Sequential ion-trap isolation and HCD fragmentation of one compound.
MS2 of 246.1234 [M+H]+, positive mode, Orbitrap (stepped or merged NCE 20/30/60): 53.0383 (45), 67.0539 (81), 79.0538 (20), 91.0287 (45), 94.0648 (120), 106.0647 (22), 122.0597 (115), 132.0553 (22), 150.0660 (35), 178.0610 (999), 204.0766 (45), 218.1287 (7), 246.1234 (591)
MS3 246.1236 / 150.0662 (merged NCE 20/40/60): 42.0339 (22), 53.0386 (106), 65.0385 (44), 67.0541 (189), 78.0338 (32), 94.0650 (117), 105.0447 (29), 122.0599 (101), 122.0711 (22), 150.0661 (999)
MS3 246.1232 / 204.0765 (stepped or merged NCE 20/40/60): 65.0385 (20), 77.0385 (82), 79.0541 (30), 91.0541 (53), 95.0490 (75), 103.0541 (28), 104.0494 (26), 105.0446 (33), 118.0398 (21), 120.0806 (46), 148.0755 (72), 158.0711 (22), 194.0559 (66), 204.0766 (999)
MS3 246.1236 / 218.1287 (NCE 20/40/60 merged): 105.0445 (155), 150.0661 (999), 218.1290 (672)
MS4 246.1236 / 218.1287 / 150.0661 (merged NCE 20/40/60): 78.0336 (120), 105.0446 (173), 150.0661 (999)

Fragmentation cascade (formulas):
C13H16N3O2+, minus C6H8O gives C7H8N3O+
C13H16N3O2+, minus C3H6 gives C10H10N3O2+
C13H16N3O2+, minus CO gives C12H16N3O+, minus C5H8 gives C7H8N3O+
- Proposed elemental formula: C13H15N3O2
- Translate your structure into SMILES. Cc1cc(C(=O)O)c2cnn(C3CCCC3)c2n1
